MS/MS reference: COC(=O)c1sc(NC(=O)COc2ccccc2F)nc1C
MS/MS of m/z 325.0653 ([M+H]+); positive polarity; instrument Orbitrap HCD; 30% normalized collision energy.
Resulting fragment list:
BEGIN PEAKS
125.0396: 91 (C7H6FO+)
171.0349: 42
172.0301: 641 (C6H8N2O2S+)
173.0379: 355 (C6H9N2O2S+)
185.0379: 999 (C7H9N2O2S+)
199.0172: 237 (C7H7N2O3S+)
213.0329: 107 (C8H9N2O3S+)
214.0407: 238 (C8H10N2O3S+)
307.0548: 33 (C14H12FN2O3S+)
325.0652: 339 (C14H14FN2O4S+)
END PEAKS
